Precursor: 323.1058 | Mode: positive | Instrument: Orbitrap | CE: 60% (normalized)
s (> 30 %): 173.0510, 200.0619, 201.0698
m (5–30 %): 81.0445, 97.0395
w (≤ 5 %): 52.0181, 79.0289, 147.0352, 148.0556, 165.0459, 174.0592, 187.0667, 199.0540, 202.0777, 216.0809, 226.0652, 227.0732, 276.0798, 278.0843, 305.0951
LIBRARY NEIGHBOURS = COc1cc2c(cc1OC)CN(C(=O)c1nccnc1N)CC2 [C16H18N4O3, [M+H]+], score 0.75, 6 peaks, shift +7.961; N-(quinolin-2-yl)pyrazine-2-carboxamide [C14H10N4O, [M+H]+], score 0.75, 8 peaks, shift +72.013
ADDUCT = [M+H]+
CANDIDATE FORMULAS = C16H11FN6O (+2.1 ppm), C15H15F5O2 (-2.2 ppm), C10H21F3N2O2S2 (-3.5 ppm); 38 CHNOPSFCl formulas within 5 ppm
FORMULA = C16H11FN6O
FRAGMENTS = 200.0619 C11H7FN3+; 81.0445 C4H5N2+; 79.0289 C4H3N2+
RDBE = 14
CLASS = Diazanaphthalenes / Benzodiazines
SMILES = O=C(NNc1nc2cc(F)ccc2n2cccc12)c1cnccn1
